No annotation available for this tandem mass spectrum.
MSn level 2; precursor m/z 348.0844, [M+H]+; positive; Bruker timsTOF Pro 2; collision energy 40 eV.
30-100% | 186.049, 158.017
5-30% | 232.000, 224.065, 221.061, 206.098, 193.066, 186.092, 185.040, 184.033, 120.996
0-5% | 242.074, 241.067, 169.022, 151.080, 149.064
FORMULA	C15H19ClFNO3S
SMILES	CC(C)S(=O)(=O)C(C)C(=O)N1CCCc2cc(Cl)cc(F)c21
